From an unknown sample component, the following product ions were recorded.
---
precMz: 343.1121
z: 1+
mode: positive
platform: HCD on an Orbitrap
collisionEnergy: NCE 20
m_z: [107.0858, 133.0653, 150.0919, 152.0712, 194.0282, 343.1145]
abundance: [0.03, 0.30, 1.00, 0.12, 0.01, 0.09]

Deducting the [M+H]+ adduct from the precursor gives 343.1121 - 1.0073 = 342.1048 Da.
Formula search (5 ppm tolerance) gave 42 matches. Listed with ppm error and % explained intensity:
C13H13F3N6O2 -1.1 ppm, 100%
C9H20FN6O3PS +2.6 ppm, 100%
C18H18N2O3S +3.0 ppm, 100%
C10H14N8O6 +3.5 ppm, 99%
No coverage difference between C18H18N2O3S and C13H13F3N6O2 was observed; formula = C18H18N2O3S (+3.0 ppm, RDBE 11).
Fragment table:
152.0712 C8H10NO2+, loss of C10H9NOS
150.0919 C9H12NO+, loss of C9H7NO2S
133.0653 C9H9O+, loss of C9H10N2O2S
Assigned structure O1CCOc2cc(NC(=S)NC(=O)c3ccc(CC)cc3)ccc21; molecular formula C18H18N2O3S.
